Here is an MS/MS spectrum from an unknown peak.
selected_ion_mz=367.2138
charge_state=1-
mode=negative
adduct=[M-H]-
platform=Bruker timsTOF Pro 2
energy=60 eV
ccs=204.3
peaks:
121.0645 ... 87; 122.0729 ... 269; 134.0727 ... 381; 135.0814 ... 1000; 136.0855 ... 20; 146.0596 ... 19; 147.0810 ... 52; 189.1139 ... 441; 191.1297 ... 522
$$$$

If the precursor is [M-H]-, then M = 367.2138 + 1.0073 = 368.2211 Da.
Formula: C21H28N4O2, -0.4 ppm, RDBE 10 (one of 38 candidates at 10 ppm).
Fragments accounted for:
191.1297 C10H15N4-, loss of C11H12O2
189.1139 C10H13N4-, loss of C11H14O2
147.0810 C10H11O-, loss of C11H16N4O
135.0814 C9H11O-, loss of C12H16N4O
134.0727 C7H8N3-, loss of C14H19NO2
122.0729 C6H8N3-, loss of C15H19NO2
121.0645 C8H9O-, loss of C13H18N4O
Formula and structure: C21H28N4O2; Cc1cc(C)c(OCC(=O)N2CCCC(c3n[nH]c(C4CC4)n3)C2)c(C)c1
